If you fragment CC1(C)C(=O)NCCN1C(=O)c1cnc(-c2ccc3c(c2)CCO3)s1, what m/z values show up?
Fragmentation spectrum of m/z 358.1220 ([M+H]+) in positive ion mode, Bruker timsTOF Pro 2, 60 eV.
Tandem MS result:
102.036 ... 5.4,
116.051 ... 8.1,
117.058 ... 5.3,
119.051 ... 4.8,
127.087 ... 7.4 = C6H11N2O+,
132.081 ... 4.5,
144.058 ... 4.5,
145.053 ... 59.4,
146.060 ... 30.0,
158.061 ... 18.2,
161.031 ... 8.9 = C9H7NS+,
163.022 ... 5.7,
187.045 ... 4.9,
189.025 ... 55.1 = C10H7NOS+,
202.033 ... 100.0 = C11H8NOS+,
204.048 ... 65.4 = C11H10NOS+
